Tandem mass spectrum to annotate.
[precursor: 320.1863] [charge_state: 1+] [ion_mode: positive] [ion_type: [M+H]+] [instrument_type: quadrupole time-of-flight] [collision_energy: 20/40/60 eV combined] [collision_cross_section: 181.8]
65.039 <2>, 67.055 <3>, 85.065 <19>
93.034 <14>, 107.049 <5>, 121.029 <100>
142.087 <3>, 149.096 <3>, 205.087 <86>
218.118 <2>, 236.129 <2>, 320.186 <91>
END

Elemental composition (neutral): C18H25NO4
Output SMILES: CC1(C)CN(C(=O)c2ccc(OCC3CCCO3)cc2)CCO1
